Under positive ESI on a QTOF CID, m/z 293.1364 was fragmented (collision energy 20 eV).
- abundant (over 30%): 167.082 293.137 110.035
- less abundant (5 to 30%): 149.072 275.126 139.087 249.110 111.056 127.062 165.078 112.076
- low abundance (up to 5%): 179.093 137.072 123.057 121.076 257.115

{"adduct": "[M+H]+", "neutral_mass": "292.1284", "formula": "C12H16N6O3", "smiles": "Cn1cc(OC2COCC2NC(=O)c2cnn(C)n2)cn1"}
